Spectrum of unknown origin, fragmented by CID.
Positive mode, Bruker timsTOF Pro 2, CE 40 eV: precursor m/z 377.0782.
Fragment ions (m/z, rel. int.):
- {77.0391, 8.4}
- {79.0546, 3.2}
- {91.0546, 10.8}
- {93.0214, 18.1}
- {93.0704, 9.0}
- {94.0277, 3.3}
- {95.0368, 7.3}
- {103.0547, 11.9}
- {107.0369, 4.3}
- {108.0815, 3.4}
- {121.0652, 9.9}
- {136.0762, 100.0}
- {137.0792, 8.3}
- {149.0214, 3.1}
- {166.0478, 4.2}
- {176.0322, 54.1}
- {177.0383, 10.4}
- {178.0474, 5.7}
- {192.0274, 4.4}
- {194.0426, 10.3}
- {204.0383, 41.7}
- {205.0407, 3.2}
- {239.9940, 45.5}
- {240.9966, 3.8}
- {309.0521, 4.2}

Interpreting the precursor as [M+H]+ gives M = 377.0782 - 1.0073, i.e. 376.0709 Da.
Candidates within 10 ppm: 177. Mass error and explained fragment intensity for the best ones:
C12H10FN10O2P -0.2 ppm, 100%
C15H15F3N2O4S +1.2 ppm, 100%
C13H12N8O4S +1.9 ppm, 100%
Same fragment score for C15H15F3N2O4S and C13H12N8O4S; reported formula C15H15F3N2O4S (error +1.2 ppm, RDBE 8).
Assign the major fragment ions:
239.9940 C7H5F3NO3S+, loss of C8H11NO
176.0322 C7H5F3NO+, loss of C8H11NO3S
136.0762 C8H10NO+, loss of C7H6F3NO3S
121.0652 C8H9O+, loss of C7H7F3N2O3S
103.0547 C8H7+, loss of C7H9F3N2O4S
93.0704 C7H9+, loss of C8H7F3N2O4S
93.0214 C5H3NO+, loss of C10H13F3NO3S
91.0546 C7H7+, loss of C8H9F3N2O4S
77.0391 C6H5+, loss of C9H11F3N2O4S
Formula C15H15F3N2O4S - structure O=S(=O)(c1ccc(OCC(F)(F)F)nc1)N1CCCC1c1ccco1.
Caveat: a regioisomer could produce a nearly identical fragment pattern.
